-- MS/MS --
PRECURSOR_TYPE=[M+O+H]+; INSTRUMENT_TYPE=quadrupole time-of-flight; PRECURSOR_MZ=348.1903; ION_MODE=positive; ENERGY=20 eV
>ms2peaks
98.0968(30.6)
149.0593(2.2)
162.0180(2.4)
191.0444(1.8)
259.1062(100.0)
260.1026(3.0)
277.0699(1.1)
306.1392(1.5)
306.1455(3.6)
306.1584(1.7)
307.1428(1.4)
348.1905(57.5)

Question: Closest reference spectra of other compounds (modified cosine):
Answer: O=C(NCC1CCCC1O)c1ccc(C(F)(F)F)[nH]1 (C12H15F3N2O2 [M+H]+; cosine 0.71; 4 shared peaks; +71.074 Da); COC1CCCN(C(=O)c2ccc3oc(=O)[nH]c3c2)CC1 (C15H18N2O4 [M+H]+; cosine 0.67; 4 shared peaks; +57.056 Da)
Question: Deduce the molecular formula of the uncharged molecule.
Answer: C16H24F3N3O
Question: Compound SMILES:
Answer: CC(C)N(C)CC1CCN(C(=O)c2c[nH]c(C(F)(F)F)c2)CC1
Question: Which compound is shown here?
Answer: methyl(propan-2-yl)({1-[5-(trifluoromethyl)-1H-pyrrole-3-carbonyl]piperidin-4-yl}methyl)amine
